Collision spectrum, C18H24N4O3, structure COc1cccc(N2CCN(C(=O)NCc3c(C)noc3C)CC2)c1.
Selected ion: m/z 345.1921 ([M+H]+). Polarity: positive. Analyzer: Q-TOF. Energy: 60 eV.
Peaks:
tall [above 30% of base peak]: 107.0715, 119.0748 [C8H9N+], 134.0584, 135.0704 [C8H9NO+]
short [below 5%]: 118.0360, 200.1208 [C12H14N3+]
Ion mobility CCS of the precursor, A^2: 261.4
